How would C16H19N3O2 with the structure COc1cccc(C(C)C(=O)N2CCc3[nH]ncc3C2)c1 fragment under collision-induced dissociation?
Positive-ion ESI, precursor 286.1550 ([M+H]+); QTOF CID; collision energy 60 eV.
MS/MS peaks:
mz = { 135.0807, 120.0573, 105.0703, 103.0546, 95.0608, 91.0545, 79.0543, 77.0385 };
intensity = { 334, 312, 1000, 843, 597, 403, 810, 954 };
ann = ["C9H11O+", "C6H6N3+", "C8H9+", "C8H7+", "C5H7N2+", "C7H7+", "C6H7+", "C6H5+"]
CCS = 168.1
